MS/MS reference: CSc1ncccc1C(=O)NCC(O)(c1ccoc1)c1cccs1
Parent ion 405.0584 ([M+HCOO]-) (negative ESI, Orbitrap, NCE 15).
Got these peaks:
61.9877 (3), 227.0452 (12), 275.0485 (55), 359.0518 (100)
